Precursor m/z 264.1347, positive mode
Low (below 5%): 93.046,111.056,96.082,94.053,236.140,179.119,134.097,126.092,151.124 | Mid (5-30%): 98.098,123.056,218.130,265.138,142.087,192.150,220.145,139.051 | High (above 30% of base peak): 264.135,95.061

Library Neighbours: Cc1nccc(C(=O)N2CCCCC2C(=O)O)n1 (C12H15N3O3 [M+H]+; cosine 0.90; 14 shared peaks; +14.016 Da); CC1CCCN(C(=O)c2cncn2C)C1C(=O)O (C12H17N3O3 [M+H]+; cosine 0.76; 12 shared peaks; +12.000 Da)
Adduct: [M+H]+
Formula: C13H17N3O3
Precursor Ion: C13H18N3O3+
Fragments: 218.130 C12H16N3O+, 142.087 C7H12NO2+, 123.056 C6H7N2O+, 98.098 C6H12N+, 95.061 C5H7N2+
Smiles: Cc1nccc(C(=O)N2CCCCCC2C(=O)O)n1
Name: 1-(2-methylpyrimidine-4-carbonyl)azepane-2-carboxylic acid
Instrument: Bruker timsTOF Pro 2
Collision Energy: stepped 20/40/60 eV
Ccs: 163.6
